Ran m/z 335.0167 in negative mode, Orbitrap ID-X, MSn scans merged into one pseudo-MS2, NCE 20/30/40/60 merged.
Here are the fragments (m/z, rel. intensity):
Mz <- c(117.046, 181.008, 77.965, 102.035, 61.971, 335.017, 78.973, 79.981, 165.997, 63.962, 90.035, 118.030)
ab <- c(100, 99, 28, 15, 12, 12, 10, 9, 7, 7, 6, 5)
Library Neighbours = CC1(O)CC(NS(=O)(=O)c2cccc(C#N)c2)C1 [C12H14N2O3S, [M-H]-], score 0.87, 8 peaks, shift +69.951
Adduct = [M-H]-
Neutral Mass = 336.0238
Formula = C14H12N2O4S2
Groups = carboxylic acid, nitrile, sulfonamide, benzene ring, thiophene
Smiles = N#Cc1cccc(S(=O)(=O)NC(CC(=O)O)c2ccsc2)c1
